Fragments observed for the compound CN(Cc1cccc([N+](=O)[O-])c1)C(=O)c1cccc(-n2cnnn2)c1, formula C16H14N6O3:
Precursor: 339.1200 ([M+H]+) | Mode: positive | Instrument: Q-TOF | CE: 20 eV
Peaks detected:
productMz=136.040 i=100, productMz=145.040 i=61,
productMz=311.114 i=40, productMz=280.072 i=11,
productMz=158.072 i=9, productMz=296.104 i=8,
productMz=339.120 i=7, productMz=254.093 i=6,
productMz=234.079 i=5, productMz=208.100 i=5,
productMz=90.047 i=4, productMz=117.045 i=3
